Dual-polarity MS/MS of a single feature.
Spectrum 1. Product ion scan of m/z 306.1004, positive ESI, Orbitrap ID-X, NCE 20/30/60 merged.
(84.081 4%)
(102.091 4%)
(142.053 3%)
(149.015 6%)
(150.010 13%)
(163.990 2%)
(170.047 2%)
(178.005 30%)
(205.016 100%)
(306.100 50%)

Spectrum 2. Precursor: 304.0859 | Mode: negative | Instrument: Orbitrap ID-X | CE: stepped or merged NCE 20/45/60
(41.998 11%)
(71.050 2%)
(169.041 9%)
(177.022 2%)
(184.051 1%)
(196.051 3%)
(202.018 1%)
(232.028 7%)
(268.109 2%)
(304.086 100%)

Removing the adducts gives 305.0931 from 306.1004 as [M+H]+, 305.0932 from 304.0859 as [M-H]-.
Formula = C15H16ClN3O2
Fragments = from the [M-H]- precursor, 232.028 C11H7ClN3O-; 196.051 C11H6N3O-; 169.041 C10H5N2O-; 41.998 CNO-
Smiles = CCC1(O)CN(C(=O)c2cn[nH]c2-c2ccccc2Cl)C1
